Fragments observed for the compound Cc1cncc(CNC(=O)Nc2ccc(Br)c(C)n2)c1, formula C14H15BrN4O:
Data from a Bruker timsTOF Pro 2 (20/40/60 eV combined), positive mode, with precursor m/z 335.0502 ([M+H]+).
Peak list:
94.0659 [3] (C6H8N+)
106.0657 [6] (C7H8N+)
107.0734 [26] (C7H9N+)
123.0922 [4] (C7H11N2+)
142.9496 [4]
149.0713 [100] (C8H9N2O+)
169.9604 [7] (C6H5BrN+)
186.9868 [42] (C6H8BrN2+)
335.0508 [8] (C14H16BrN4O+)
